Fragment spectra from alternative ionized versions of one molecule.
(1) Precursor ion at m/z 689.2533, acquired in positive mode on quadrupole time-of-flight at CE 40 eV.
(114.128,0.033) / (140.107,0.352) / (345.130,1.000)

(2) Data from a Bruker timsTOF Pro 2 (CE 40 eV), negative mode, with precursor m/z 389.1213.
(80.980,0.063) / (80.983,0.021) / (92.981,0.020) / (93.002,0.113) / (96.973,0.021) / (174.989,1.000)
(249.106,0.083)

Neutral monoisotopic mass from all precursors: 344.1230 from 689.2533 as [2M+H]+; 344.1231 from 389.1213 as [M+HCOO]-.
Question: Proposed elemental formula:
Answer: C15H24N2O3S2
Question: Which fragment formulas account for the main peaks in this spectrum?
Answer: from the [2M+H]+ precursor, 345.130 C15H25N2O3S2+, 140.107 C8H14NO+, 114.128 C7H16N+
Question: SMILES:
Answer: CCS(=O)(=O)c1ccc(CNC(=O)N2CCCCCC2C)s1
